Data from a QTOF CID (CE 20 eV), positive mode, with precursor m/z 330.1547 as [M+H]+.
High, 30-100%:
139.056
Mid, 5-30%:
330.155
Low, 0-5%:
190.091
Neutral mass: 329.1461
Candidate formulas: C13H23ClF3N3O (-2.3 ppm), C14H18F3N5O (+3.3 ppm), C16H24FNO3S (+4.0 ppm), C11H19N7O5 (+8.1 ppm); 39 CHNOPSFCl formulas within 10 ppm
Identify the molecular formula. C16H24FNO3S
Structural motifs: sulfone, methoxy, tertiary amine, benzene ring, aryl fluoride
Candidate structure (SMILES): COc1ccc(CN(C)C2CCCCC2S(C)(=O)=O)cc1F
